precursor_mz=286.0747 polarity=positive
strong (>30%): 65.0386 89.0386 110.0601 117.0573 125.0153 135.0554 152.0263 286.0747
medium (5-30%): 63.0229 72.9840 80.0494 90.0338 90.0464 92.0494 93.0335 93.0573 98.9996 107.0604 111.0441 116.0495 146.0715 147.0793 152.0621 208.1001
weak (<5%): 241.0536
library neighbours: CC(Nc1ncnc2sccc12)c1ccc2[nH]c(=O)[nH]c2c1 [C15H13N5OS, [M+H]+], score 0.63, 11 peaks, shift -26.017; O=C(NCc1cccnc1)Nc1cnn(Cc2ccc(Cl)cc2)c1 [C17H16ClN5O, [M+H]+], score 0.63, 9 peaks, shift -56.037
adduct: [M+H]+
candidate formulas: C15H12ClN3O (+1.9 ppm), C9H16FNO6S (-2.9 ppm), C7H10F3N5O4 (-3.7 ppm), C9H13F2NO7 (+5.0 ppm); 17 CHNOPSFCl formulas within 5 ppm
formula: C15H12ClN3O
precursor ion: C15H13ClN3O+
fragments: 152.0263 C8H7ClN+; 125.0153 C7H6Cl+; 117.0573 C8H7N+; 93.0573 C6H7N+; 92.0494 C6H6N+
smiles: Nc1cccc(Nc2ncc(-c3ccc(Cl)cc3)o2)c1
name: SIRT7 inhibitor 97491
instrument: Orbitrap ID-X, MSn scans merged into one pseudo-MS2
collision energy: merged NCE 20/40/45/60
